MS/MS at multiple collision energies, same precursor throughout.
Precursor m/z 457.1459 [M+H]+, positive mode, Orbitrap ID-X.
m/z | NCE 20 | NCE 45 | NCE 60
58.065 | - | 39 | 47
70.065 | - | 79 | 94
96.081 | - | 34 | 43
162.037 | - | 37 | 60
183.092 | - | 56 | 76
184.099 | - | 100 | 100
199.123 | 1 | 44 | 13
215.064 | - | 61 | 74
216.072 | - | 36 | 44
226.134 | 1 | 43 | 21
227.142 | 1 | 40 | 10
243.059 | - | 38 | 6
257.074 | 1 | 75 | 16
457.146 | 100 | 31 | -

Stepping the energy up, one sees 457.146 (C23H26ClN4O2S+) lose its lead to 184.099 (C12H12N2+).
Which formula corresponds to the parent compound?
C23H25ClN4O2S
Any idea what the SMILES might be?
COc1ccc(NC(=O)CSC2=NC3(CCN(C)CC3)N=C2c2ccccc2)cc1Cl
